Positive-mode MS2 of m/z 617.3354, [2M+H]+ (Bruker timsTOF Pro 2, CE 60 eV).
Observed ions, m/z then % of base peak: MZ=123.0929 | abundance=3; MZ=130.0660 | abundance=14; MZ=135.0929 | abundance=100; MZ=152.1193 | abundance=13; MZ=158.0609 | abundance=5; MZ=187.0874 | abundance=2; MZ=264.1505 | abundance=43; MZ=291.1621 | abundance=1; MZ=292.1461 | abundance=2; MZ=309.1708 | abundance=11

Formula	C18H20N4O
Smiles	O=C(Cc1c[nH]c2ccccc12)NCc1[nH]nc2c1CCCC2
